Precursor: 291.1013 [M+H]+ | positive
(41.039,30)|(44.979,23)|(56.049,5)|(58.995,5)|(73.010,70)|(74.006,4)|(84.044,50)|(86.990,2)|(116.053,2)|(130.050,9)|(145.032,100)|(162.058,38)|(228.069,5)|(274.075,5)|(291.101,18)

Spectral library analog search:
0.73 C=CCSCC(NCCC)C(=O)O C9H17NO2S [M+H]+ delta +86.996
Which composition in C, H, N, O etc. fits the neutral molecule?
C11H18N2O5S
Determine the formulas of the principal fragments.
162.058 C6H12NO2S+; 145.032 C6H9O2S+; 130.050 C5H8NO3+; 84.044 C4H6NO+; 73.010 C3H5S+; 56.049 C3H6N+; 44.979 CHS+; 41.039 C3H5+
Natural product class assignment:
Amino acids and Peptides > Small peptides > Dipeptides
Which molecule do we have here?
gamma-Glutamyl-S-allylcysteine
Q: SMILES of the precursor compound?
C=CCSCC(NC(=O)CCC(N)C(=O)O)C(=O)O
Which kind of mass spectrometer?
Orbitrap ID-X, MSn scans merged into one pseudo-MS2
CE:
NCE 15/20/40/60 merged
